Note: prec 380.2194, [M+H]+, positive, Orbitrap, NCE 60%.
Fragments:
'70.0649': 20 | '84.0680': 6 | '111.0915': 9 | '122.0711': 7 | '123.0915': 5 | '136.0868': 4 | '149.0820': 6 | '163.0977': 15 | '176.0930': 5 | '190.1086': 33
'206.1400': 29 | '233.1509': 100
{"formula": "C20H25N7O", "smiles": "CCc1ccc(NC(=O)N2CCN(c3cnn4c(CC)nnc4c3)CC2)cc1", "name": "4-{3-ETHYL-[1,2,4]TRIAZOLO[4,3-B]PYRIDAZIN-7-YL}-N-(4-ETHYLPHENYL)PIPERAZINE-1-CARBOXAMIDE"}
